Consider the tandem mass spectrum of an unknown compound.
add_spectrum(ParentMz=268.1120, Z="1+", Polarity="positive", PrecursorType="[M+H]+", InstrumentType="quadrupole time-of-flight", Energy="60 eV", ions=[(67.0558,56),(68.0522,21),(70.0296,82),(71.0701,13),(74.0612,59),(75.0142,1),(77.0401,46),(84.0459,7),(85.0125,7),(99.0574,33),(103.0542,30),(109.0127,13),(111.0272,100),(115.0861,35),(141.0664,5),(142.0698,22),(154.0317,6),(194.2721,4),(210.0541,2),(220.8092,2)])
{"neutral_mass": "267.1041", "precursor_ion": "C12H18N3O2S+", "fragments": "115.0861 C5H11N2O+, 111.0272 C6H7S+, 109.0127 C6H5S+, 99.0574 C4H7N2O+, 85.0125 C4H5S+, 84.0459 C4H6NO+, 74.0612 C3H8NO+, 70.0296 C3H4NO+", "formula": "C12H17N3O2S", "rdbe": "6", "groups": "amide; urea; thiophene", "smiles": "C(CNC(=O)N1CC(NC(C)=O)C1)c1ccsc1"}
